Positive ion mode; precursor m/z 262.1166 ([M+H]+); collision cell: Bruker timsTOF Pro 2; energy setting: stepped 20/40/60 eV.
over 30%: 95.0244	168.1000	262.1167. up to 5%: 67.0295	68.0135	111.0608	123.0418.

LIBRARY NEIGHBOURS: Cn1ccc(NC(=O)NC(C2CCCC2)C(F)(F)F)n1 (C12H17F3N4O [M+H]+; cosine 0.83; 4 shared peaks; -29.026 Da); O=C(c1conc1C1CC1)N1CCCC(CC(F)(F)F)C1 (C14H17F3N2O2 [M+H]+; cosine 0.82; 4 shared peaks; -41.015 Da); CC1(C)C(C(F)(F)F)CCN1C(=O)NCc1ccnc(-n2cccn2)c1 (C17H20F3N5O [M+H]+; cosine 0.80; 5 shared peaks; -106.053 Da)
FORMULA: C11H14F3N3O
SMILES: C(C1CCCN(C(=O)c2cnc[nH]2)C1)C(F)(F)F
NAME: 1-(1H-imidazole-5-carbonyl)-3-(2,2,2-trifluoroethyl)piperidine
